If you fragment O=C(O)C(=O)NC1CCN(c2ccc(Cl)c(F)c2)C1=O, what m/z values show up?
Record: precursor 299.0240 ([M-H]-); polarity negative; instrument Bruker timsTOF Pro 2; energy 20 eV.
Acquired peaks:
mz_values = [70.0306, 144.0025, 156.0013, 170.0163, 199.0445, 227.0400, 271.0314]
intensity_values = [4, 7, 19, 10, 100, 64, 3]
annotation = ["C3H4NO-", "C6H4ClFN-", "C7H4ClFN-", "C8H6ClFN-", "C9H9ClFN2-", "C10H9ClFN2O-", "C11H9ClFN2O3-"]
